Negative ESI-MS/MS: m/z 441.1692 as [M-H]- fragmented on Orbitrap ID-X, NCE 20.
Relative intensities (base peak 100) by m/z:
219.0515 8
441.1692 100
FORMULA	C21H23FN6O4
FRAGMENTS	219.0515 C9H7N4O3-
SMILES	Cn1c(=O)[nH]c(=O)c2[nH]c(CCC(=O)N3CCC(C(=O)Nc4cccc(F)c4)CC3)nc21
